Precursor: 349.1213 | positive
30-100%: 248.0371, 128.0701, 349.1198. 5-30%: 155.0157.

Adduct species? [M+H]+. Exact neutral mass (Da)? 348.1144. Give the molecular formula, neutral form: C17H20N2O4S. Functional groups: amide, alcohol, benzene ring, pyrrolidine. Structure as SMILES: Cc1ccc(S(=O)(=O)n2ccc(C(=O)N3CCC(CO)C3)c2)cc1. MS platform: Orbitrap ID-X. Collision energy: NCE 30.
